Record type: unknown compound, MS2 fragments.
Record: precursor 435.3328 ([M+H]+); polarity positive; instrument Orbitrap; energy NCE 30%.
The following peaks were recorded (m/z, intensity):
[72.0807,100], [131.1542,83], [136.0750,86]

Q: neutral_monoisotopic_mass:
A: 434.3257
Q: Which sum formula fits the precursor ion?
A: C24H43N4O3+
Q: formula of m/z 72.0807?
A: C4H10N+
Q: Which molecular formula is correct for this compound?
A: C24H42N4O3
Q: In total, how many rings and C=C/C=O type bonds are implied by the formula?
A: 6
Q: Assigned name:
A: Philanthotoxin-74
Q: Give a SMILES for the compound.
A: CCCC(=O)NC(Cc1ccc(O)cc1)C(=O)NCCCCCCCNCCCCN
